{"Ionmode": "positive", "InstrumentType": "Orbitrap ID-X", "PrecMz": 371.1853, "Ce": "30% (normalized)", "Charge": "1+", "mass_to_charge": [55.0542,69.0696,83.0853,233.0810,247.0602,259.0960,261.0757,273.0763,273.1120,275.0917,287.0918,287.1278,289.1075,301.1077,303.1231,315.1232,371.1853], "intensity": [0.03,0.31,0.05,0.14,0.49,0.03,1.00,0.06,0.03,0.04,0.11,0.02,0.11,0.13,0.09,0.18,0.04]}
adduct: [M+H]+
formula: C22H26O5
precursor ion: C22H27O5+
fragments: 315.1232 C18H19O5+, 301.1077 C17H17O5+, 289.1075 C16H17O5+, 287.0918 C16H15O5+, 261.0757 C14H13O5+, 247.0602 C13H11O5+, 233.0810 C13H13O4+, 69.0696 C5H9+
name: Furaquinocin C
smiles: COC1=C(C)C(=O)c2c(cc(O)c3c2OC(C)C3(C)CCC=C(C)C)C1=O
